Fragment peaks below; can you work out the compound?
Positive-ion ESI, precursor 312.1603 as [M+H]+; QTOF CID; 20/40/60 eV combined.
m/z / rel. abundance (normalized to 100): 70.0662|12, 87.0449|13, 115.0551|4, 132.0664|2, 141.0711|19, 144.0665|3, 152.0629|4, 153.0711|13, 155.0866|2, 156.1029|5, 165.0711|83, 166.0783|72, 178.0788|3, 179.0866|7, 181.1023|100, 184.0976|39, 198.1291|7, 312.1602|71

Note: [M+H]+ assumed; M = 312.1603 - 1.0073 = 311.1530 Da.
27 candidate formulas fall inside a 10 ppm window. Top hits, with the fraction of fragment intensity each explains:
C10H23FN5O3P +2.5 ppm, 76%
C19H21NO3 +2.8 ppm, 97%
C9H19F2N7O3 +4.1 ppm, 67%
C17H18FN5 -5.1 ppm, 81%
C12H18FN7O2 +7.8 ppm, 82%
best_formula=C19H21NO3 ppm_error=+2.8 rdbe=10
Which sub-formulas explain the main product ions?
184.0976 C9H14NO3+, loss of C10H8
181.1023 C14H13+, loss of C5H9NO3
166.0783 C13H10+, loss of C6H12NO3
165.0711 C13H9+, loss of C6H13NO3
153.0711 C12H9+, loss of C7H13NO3
141.0711 C11H9+, loss of C8H13NO3
87.0449 C4H7O2+, loss of C15H15NO
The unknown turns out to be 1-(1,4-dioxane-2-carbonyl)-2-(naphthalen-1-yl)pyrrolidine; its formula is C19H21NO3 and its SMILES is O=C(C1COCCO1)N1CCCC1c1cccc2ccccc12.
